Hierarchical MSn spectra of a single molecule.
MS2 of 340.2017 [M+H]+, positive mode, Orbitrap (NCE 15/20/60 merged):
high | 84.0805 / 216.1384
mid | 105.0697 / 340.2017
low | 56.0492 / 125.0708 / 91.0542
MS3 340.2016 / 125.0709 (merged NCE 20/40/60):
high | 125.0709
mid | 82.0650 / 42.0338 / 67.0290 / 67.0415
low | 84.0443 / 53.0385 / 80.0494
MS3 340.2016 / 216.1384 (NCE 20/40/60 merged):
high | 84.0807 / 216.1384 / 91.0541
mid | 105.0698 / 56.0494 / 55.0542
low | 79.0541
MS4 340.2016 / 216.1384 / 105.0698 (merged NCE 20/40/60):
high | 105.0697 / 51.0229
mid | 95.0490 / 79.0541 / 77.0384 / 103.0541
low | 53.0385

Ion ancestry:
C20H26N3O2+, minus C14H17NO gives C6H9N2O+
C20H26N3O2+, minus C6H8N2O gives C14H18NO+, minus C6H9NO gives C8H9+
{"formula": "C20H25N3O2", "smiles": "Cc1cc(C)nc(OC2CCCN(C(=O)CCc3ccccc3)C2)n1"}
